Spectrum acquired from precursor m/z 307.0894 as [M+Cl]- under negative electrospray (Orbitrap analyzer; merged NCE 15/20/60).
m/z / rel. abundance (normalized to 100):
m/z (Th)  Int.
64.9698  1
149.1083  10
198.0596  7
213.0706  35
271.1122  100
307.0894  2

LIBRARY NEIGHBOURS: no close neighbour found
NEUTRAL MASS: 272.1195
CANDIDATE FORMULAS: C10H14F2N6O (+1.0 ppm), C12H20N2O3S (+2.0 ppm), C11H22ClFO4 (+3.4 ppm); 12 CHNOPSFCl formulas within 5 ppm
FORMULA: C12H20N2O3S
FRAGMENTS: 271.1122 C12H19N2O3S-, 213.0706 C9H13N2O2S-, 198.0596 C9H12NO2S-
NEUTRAL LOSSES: ClH (hydrogen chloride) to 271.1122
GROUPS: alcohol; sulfonamide; pyridine
SMILES: C(C)(O)CNS(=O)(=O)c1ccc(C(C)(C)C)nc1
